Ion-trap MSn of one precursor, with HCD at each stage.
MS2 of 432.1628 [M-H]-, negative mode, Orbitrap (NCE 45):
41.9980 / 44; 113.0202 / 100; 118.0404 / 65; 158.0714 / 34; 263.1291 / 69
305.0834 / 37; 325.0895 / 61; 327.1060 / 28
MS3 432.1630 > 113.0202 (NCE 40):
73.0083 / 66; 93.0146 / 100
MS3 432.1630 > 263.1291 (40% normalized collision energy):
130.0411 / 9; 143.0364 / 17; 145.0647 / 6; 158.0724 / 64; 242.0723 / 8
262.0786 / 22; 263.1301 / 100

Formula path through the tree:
C24H20F2N5O- -(C18H17N5O)-> C6H3F2-
C24H20F2N5O- -(C8H5F2NO)-> C16H15N4-
Deduce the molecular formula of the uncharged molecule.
C24H21F2N5O
Compound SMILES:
O=C(c1cc(F)ccc1F)N1CCC2(C1)Nc1cccnc1N=C2NCc1ccccc1
